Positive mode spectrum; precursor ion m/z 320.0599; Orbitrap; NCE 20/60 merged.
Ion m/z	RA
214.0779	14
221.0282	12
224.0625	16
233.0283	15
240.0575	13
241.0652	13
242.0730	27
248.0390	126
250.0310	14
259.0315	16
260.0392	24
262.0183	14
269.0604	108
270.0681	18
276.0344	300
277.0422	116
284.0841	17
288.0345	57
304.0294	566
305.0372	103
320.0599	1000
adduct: [M+H]+
formula: C15H11ClFN3O2
class: Benzodiazines
smiles: COc1cc2ncnc(Nc3ccc(F)c(Cl)c3)c2cc1O
